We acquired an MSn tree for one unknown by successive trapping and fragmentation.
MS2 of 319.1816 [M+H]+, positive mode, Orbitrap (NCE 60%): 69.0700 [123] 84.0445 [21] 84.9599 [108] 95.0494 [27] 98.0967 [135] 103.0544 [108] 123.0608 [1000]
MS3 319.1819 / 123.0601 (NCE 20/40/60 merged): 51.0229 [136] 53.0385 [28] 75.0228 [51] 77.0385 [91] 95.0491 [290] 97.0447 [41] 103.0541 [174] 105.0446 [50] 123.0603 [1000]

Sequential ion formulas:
C18H24FN2O2+, minus C10H16N2O2 gives C8H8F+
- Deduce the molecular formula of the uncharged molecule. C18H23FN2O2
- SMILES: Cc1cccc(F)c1CNC(=O)C1CC(=O)N(C2CCCC2)C1
